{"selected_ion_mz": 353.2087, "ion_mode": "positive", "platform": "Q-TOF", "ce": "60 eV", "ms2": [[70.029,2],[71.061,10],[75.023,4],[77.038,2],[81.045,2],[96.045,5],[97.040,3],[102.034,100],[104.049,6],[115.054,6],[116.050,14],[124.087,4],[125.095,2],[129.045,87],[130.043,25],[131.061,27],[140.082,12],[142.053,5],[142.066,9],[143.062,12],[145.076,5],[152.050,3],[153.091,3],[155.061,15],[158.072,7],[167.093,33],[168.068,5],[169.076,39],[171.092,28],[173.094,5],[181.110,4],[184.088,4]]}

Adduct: [M+H]+
Neutral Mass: 352.2012
Precursor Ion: C19H25N6O+
Fragments: 169.076 C11H9N2+; 129.045 C8H5N2+; 102.034 C7H4N+
Formula: C19H24N6O
Rdbe: 11
Groups: tertiary amine; aniline nitrogen; nitrile; benzene ring; pyrrolidine; pyrimidine
Smiles: CN(C)c1nc(CN(C)C2CCN(c3ccc(C#N)cc3)C2)cc(=O)[nH]1
